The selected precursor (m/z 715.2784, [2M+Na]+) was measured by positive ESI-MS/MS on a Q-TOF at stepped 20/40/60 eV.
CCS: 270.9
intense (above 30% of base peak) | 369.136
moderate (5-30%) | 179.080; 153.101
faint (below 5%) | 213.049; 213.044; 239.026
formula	C17H22N4O2S
fragments	153.101 C6H14N2NaO+
name	3-{[(4-benzyl-1,3-thiazol-2-yl)carbamoyl]amino}-N,2,2-trimethylpropanamide
smiles	CNC(=O)C(C)(C)CNC(=O)Nc1nc(Cc2ccccc2)cs1
